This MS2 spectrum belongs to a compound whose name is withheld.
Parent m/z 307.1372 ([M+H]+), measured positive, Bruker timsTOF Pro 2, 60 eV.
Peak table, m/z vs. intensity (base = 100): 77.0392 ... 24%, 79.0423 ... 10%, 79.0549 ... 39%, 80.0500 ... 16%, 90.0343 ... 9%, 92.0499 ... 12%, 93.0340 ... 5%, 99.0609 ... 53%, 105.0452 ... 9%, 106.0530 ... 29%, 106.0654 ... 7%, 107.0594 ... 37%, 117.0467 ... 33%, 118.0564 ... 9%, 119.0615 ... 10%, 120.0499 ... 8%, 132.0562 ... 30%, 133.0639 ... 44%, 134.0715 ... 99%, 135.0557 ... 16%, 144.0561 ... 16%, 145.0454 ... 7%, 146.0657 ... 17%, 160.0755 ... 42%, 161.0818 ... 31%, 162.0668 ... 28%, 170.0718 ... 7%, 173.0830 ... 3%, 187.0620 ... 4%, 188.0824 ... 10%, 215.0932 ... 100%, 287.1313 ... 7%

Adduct [M+H]+ -> M = 307.1372 - 1.0073 = 306.1299 Da
Mass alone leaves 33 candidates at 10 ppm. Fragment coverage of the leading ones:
C10H14N10O2 -0.6 ppm, 59%
C15H16F2N4O +2.3 ppm, 89%
C15H19FN4S -5.0 ppm, 60%
C8H13F3N10 +7.3 ppm, 60%
C14H18N4O4 -9.4 ppm, 76%
C15H16F2N4O explains m/z 99.0609 as C6H8F+, a fragment for which C14H18N4O4 has no subformula.
Formula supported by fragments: C15H16F2N4O, +2.3 ppm, RDBE 9.
Candidate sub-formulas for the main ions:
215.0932 C11H11N4O+, loss of C4H6F2
161.0818 C8H9N4+, loss of C7H8F2O
160.0755 C10H10NO+, loss of C5H7F2N3
144.0561 C8H6N3+, loss of C7H11F2NO
106.0654 C7H8N+, loss of C8H9F2N3O
99.0609 C6H8F+, loss of C9H9FN4O
92.0499 C6H6N+, loss of C9H11F2N3O
90.0343 C6H4N+, loss of C9H13F2N3O
80.0500 C5H6N+, loss of C10H11F2N3O
Substructure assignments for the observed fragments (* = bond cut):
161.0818 *Nc1ccc(-n2cncn2)cc1
144.0561 *c1ccc(-n2cncn2)cc1
92.0499 *Nc1ccc(*)cc1
90.0343 *Nc1ccc(*)cc1
The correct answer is 4,4-difluoro-N-[4-(1H-1,2,4-triazol-1-yl)phenyl]cyclohexane-1-carboxamide, C15H16F2N4O, SMILES O=C(Nc1ccc(-n2cncn2)cc1)C1CCC(F)(F)CC1.
